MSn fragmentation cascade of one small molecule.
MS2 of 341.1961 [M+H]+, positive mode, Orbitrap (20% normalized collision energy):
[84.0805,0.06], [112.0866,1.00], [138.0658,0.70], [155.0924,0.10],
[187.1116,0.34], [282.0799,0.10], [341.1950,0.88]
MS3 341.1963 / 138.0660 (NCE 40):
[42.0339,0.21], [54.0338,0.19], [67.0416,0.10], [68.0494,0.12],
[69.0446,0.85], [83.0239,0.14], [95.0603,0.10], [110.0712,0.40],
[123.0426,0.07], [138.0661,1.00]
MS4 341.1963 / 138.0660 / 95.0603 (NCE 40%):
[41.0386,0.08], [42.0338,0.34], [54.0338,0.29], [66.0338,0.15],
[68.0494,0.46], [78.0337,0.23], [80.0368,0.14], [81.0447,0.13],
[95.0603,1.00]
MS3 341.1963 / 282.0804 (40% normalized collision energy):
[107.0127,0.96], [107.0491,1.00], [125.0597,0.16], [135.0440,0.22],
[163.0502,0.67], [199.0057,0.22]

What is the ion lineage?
C19H25N4O2+, minus C13H17NO gives C6H8N3O+, minus CHNO gives C5H7N2+
Question: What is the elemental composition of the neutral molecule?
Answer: C19H24N4O2
Question: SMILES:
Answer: Cc1cc(NC(=O)NC2CC3(CCCC3)Oc3ccccc32)n(C)n1
